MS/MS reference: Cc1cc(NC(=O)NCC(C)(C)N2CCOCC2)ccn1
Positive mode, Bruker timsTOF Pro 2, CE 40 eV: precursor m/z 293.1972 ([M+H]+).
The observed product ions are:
SMALL PEAKS [up to 5%]	206.131 142.122
MID-SIZE PEAKS [5 to 30%]	88.076
BIG PEAKS [over 30%]	135.056 72.081 109.077
CCS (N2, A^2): 172.6
